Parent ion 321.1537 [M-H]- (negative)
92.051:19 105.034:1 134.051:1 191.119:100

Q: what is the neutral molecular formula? C16H20F2N4O. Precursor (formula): C16H19F2N4O-. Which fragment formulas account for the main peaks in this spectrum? 191.119 C11H15N2O-; 92.051 C6H6N-. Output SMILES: CC(C)(C)NC(=O)c1ccc(NCc2nccn2C(F)F)cc1. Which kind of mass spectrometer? Bruker timsTOF Pro 2. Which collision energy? 40 eV. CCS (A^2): 182.7.
